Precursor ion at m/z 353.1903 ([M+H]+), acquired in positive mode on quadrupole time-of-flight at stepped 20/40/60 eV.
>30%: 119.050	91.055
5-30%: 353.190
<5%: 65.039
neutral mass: 352.1821
candidate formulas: C18H26ClFN4 (+0.1 ppm), C18H28N2O3S (+2.7 ppm), C18H28F4S (-5.0 ppm), C12H29N6O2PS (+5.7 ppm), C23H28OS (-8.7 ppm); 45 CHNOPSFCl formulas within 10 ppm
formula: C18H28N2O3S
fragments: 119.050 C8H7O+; 91.055 C7H7+
smiles: Cc1ccccc1C(=O)NC1CCN(S(=O)(=O)CC(C)(C)C)CC1
name: N-[1-(2,2-dimethylpropanesulfonyl)piperidin-4-yl]-2-methylbenzamide
